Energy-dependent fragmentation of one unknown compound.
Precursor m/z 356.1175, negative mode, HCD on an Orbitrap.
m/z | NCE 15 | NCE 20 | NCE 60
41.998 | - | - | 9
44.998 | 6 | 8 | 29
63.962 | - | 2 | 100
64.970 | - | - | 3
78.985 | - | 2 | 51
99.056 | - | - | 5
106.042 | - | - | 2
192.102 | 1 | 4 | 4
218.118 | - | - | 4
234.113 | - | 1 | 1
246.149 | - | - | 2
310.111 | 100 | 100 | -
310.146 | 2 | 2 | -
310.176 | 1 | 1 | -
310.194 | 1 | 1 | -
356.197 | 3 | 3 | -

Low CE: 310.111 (C15H20NO4S-) most intense. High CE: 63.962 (O2S-) most intense.
adduct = [M+HCOO]-
fragments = 310.111 C15H20NO4S-, 78.985 CH3O2S-, 63.962 O2S-
formula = C15H21NO4S
smiles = CCCCOc1ccc(C(=O)NC2CCS(=O)(=O)C2)cc1
